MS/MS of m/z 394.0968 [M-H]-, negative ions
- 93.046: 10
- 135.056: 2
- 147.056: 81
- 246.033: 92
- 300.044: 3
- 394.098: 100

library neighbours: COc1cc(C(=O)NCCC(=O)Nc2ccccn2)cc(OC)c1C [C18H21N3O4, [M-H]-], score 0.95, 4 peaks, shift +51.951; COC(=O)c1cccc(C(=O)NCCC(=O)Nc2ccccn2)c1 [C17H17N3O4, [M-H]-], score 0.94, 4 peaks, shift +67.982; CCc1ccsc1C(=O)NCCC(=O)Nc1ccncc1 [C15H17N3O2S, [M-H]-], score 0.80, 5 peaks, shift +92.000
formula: C21H18ClN3O3
precursor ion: C21H17ClN3O3-
fragments: 246.033 C13H9ClNO2-, 147.056 C8H7N2O-, 93.046 C5H5N2-
smiles: O=C(CCNC(=O)c1ccc(Oc2cccc(Cl)c2)cc1)Nc1ccccn1
instrument: Bruker timsTOF Pro 2
collision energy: 20 eV
ccs: 200.8
